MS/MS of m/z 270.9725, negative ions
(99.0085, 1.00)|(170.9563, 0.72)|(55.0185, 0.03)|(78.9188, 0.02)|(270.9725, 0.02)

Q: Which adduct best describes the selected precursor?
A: [M-H]-
Q: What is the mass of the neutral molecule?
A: 271.9797
Q: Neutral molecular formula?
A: C9H9BrN2O3
Q: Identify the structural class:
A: Organonitrogen compounds / N-arylamides
Q: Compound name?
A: Bikinin
Q: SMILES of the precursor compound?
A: O=C(O)CCC(=O)Nc1ccc(Br)cn1
Q: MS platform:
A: Orbitrap ID-X
Q: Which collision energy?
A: NCE 20%
